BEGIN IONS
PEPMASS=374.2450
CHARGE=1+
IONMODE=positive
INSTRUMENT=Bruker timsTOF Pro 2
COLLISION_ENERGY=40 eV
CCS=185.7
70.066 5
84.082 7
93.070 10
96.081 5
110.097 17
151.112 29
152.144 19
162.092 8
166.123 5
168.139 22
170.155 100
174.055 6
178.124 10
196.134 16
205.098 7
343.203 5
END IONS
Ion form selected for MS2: [M+H]+. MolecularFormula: C21H31N3O3. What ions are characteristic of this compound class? 84.082 = tetrahydropyridinium (piperidine type). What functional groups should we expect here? amide; urea; benzene ring; piperidine. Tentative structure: CNC(=O)c1cccc(CCNC(=O)N2CCCC(C3CCCCO3)C2)c1. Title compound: N-{2-[3-(methylcarbamoyl)phenyl]ethyl}-3-(oxan-2-yl)piperidine-1-carboxamide.
